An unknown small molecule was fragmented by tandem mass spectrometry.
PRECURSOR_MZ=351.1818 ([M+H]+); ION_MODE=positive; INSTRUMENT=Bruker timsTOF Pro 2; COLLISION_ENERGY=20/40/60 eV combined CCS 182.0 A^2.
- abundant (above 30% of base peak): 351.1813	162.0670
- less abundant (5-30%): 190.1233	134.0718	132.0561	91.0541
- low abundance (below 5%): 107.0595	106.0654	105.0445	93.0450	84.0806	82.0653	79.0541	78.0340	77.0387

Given [M+H]+, one obtains M = 351.1818 - 1.0073 = 350.1745 Da.
47 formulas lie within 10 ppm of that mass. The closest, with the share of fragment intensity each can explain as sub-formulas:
C20H22N4O2 +0.7 ppm, 100%
C13H22N10S -1.3 ppm, 100%
C10H20F2N10O2 +1.8 ppm, 100%
C15H23ClN8 +3.2 ppm, 100%
Candidates C20H22N4O2 and C13H22N10S share identical fragment coverage; final call C20H22N4O2 (+0.7 ppm, RDBE 12).
Annotated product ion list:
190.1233 C12H16NO+, loss of C8H7N3O
162.0670 C8H8N3O+, loss of C12H15NO
134.0718 C7H8N3+, loss of C13H15NO2
132.0561 C7H6N3+, loss of C13H17NO2
91.0541 C7H7+, loss of C13H16N4O2; benzyl/tropylium
82.0653 C5H8N+, loss of C15H15N3O2
Pieces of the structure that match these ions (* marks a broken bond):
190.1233 *N1CCC(OCc2ccccc2)CC1
162.0670 *C(=O)c1cnc2n[nH]c(C)c2c1
134.0718 *c1cnc2n[nH]c(C)c2c1
132.0561 *c1cnc2n[nH]c(C)c2c1
It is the C20H22N4O2 compound drawn as c1(C(=O)N2CCC(OCc3ccccc3)CC2)cnc2n[nH]c(C)c2c1.
